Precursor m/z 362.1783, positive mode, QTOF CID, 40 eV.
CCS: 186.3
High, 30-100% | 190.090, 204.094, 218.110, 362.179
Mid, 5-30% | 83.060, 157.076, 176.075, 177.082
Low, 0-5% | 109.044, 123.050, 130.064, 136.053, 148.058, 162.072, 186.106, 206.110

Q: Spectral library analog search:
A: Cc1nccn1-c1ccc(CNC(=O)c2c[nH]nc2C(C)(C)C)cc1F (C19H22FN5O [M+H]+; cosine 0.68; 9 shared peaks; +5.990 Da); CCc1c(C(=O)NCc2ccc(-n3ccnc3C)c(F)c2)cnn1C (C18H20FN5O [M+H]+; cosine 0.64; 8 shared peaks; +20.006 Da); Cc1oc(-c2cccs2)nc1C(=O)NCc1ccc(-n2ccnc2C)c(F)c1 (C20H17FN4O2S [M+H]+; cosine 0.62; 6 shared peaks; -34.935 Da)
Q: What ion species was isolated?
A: [M+H]+
Q: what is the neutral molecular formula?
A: C21H20FN5
Q: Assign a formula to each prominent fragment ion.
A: 218.110 C12H13FN3+; 204.094 C11H11FN3+; 190.090 C11H11FN2+
Q: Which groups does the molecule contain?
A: secondary amine; benzene ring; imidazole; pyrazole; aryl fluoride
Q: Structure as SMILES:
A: Cc1nccn1-c1ccc(CNCc2c[nH]nc2-c2ccccc2)cc1F
